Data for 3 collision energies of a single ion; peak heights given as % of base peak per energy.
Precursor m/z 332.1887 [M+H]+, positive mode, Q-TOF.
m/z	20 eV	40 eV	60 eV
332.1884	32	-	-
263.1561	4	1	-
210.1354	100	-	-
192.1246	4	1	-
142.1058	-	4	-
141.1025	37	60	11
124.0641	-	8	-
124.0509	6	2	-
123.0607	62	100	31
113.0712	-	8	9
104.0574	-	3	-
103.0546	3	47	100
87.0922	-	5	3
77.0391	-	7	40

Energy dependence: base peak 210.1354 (C9H16N5O+) at low CE -> 103.0546 (C8H7+) at high CE.
Question: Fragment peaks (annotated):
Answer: 210.1354 C9H16N5O+, 141.1025 C7H13N2O+, 123.0607 C8H8F+, 103.0546 C8H7+, 77.0391 C6H5+
Question: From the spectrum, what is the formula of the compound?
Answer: C17H22FN5O
Question: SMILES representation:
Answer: CC(c1ccccc1F)N1CCN(C(=O)CCn2cncn2)CC1
Question: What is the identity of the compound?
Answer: 1-{4-[1-(2-fluorophenyl)ethyl]piperazin-1-yl}-3-(1H-1,2,4-triazol-1-yl)propan-1-one
